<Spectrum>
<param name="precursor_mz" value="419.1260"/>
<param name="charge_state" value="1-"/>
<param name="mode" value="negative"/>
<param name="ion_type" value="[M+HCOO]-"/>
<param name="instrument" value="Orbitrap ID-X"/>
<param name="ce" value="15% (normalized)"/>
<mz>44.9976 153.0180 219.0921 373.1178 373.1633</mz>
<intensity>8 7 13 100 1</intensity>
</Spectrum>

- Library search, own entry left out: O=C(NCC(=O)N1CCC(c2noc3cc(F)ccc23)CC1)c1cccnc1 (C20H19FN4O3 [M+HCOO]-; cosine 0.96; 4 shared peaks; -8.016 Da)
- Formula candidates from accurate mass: C19H19FN2O5 (0.0 ppm), C17H21F3N2O2S (+0.6 ppm), C10H21F3N8S2 (-1.3 ppm), C21H23ClO4 (-1.8 ppm), C22H18F4O (-4.2 ppm); 59 CHNOPSFCl formulas within 5 ppm
- Chemical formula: C19H19FN2O5
- Output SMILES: O=c1cc(CO)oc(CN2CCC(c3noc4cc(F)ccc34)CC2)c1O
